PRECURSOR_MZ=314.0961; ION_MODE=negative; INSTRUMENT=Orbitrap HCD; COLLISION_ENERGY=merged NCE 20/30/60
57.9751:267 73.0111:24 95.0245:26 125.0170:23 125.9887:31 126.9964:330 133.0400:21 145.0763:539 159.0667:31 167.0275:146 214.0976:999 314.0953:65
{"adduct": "[M-H]-", "neutral_mass": "315.1041", "formula": "C16H17N3O2S", "smiles": "c1(=O)ccnc2n1C(CC(=O)Nc1c(C)cccc1C)CS2"}
